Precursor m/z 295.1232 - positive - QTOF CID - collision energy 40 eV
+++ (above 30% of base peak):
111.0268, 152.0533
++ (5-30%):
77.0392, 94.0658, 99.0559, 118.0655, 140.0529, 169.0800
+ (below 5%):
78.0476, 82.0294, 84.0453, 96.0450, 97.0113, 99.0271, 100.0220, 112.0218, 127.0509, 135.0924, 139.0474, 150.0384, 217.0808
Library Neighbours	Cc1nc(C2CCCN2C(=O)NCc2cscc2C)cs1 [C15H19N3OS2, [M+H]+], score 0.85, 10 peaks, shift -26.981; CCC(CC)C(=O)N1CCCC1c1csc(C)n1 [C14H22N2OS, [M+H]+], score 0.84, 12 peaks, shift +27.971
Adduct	[M+H]+
Neutral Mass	294.1150
Candidate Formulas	C13H18N4O2S (+3.0 ppm), C15H16F2N2O2 (-7.0 ppm), C7H18ClF3N6O (-8.0 ppm), C8H16F2N8S (-9.3 ppm); 32 CHNOPSFCl formulas within 10 ppm
Formula	C13H18N4O2S
Fragments	169.0800 C8H13N2S+, 152.0533 C8H10NS+, 111.0268 C6H7S+
Smiles	Cc1nc(C2CCCN2C(=O)C2(NC(N)=O)CC2)cs1
Name	{1-[(2R)-2-(2-methyl-1,3-thiazol-4-yl)pyrrolidine-1-carbonyl]cyclopropyl}urea
